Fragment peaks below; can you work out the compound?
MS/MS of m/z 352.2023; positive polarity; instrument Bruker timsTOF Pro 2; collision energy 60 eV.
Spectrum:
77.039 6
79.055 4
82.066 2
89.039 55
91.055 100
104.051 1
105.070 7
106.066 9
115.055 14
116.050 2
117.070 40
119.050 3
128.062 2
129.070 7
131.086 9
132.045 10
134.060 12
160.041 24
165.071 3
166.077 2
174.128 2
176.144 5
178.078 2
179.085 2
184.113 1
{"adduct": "[M+H]+", "formula": "C21H25N3O2", "smiles": "C1CCC(Cc2ccccc2)CN1C(=O)NCc1cccc(C(N)=O)c1", "name": "3-benzyl-N-[(3-carbamoylphenyl)methyl]piperidine-1-carboxamide"}
